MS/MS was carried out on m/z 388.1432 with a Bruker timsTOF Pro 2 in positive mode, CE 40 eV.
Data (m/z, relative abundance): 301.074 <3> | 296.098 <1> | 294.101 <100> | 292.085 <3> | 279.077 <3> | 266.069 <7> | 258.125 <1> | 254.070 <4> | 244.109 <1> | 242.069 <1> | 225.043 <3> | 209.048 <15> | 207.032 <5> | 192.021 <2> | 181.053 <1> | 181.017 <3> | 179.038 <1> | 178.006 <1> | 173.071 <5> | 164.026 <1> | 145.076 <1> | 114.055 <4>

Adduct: [M+H]+
Formula: C20H22ClN3O3
Smiles: O=C(c1cnc(N2CCC(Oc3ccccc3)C2)c(Cl)c1)N1CCOCC1
